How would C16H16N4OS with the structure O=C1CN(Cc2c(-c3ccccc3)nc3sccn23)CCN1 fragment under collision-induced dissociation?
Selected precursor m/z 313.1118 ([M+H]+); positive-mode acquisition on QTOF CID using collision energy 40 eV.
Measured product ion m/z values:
85.077=14; 113.072=12; 174.038=2; 186.038=8; 201.049=100; 213.049=36
Collision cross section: 173.7
